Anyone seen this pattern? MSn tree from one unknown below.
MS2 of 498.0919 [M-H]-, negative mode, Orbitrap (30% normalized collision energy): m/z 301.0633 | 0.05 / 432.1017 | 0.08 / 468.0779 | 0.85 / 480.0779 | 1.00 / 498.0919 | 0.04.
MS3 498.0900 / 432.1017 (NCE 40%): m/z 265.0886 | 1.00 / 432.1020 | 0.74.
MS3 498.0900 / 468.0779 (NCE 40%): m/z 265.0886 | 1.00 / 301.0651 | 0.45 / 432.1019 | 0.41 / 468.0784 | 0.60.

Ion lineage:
C24H19Cl2FN5O2-, minus CH3ClO gives C23H16ClFN5O-
C24H19Cl2FN5O2-, minus CH2O gives C23H17Cl2FN5O-
FORMULA: C24H20Cl2FN5O2
CLASS: Carboxylic acids and derivatives / Carboxylic acid derivatives
SMILES: Cc1cnc(Nc2ccc(F)cc2Cl)nc1-c1c[nH]c(C(=O)NC(CO)c2cccc(Cl)c2)c1
NAME: VX-11e
